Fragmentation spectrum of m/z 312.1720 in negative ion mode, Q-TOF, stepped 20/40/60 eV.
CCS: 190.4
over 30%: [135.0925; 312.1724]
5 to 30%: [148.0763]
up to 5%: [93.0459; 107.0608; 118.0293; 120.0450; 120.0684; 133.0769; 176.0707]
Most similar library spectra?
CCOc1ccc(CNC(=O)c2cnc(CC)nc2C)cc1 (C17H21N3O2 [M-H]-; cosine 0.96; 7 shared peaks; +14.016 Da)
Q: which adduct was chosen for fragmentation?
[M-H]-
Q: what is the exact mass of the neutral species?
313.1790
Molecular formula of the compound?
C18H23N3O2
Identify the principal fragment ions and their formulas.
148.0763 C9H10NO-; 135.0925 C8H11N2-; 133.0769 C8H9N2-
Report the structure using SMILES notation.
CCOc1ccc(CNC(=O)c2cnc(C(C)C)nc2C)cc1
What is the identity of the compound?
N-[(4-ethoxyphenyl)methyl]-4-methyl-2-(propan-2-yl)pyrimidine-5-carboxamide
